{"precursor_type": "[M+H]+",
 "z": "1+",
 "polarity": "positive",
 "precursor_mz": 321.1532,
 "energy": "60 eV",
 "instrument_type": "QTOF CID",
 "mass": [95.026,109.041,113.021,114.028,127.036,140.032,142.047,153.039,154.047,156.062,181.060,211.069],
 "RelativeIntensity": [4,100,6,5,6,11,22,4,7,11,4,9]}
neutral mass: 320.1449
precursor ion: C16H19F2N4O+
formula: C16H18F2N4O
groups: amide; aniline nitrogen; benzene ring; pyrazole; aryl fluoride
smiles: Cn1nccc1C(=O)N1CCCN(c2ccc(F)c(F)c2)CC1
name: 1-(3,4-difluorophenyl)-4-(1-methyl-1H-pyrazole-5-carbonyl)-1,4-diazepane
